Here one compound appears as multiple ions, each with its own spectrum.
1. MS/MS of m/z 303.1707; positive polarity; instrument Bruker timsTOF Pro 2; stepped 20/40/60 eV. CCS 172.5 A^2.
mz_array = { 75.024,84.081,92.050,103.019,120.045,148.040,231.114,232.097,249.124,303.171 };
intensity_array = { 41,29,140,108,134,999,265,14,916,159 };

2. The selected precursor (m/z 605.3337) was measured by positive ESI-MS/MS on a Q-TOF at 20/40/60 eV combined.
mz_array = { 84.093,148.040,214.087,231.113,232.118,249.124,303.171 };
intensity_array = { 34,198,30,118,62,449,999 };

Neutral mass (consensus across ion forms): 302.1634 from 303.1707 as [M+H]+; 302.1632 from 605.3337 as [2M+H]+
{"formula": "C17H22N2O3", "fragments": "from the [M+H]+ precursor, 249.124 C13H17N2O3+; 231.114 C13H15N2O2+; 148.040 C8H6NO2+; 120.045 C7H6NO+; 92.050 C6H6N+", "name": "3-[3-(cyclopropylmethoxy)piperidine-1-carbonyl]benzamide", "smiles": "c1cc(C(N)=O)cc(C(=O)N2CCCC(OCC3CC3)C2)c1"}
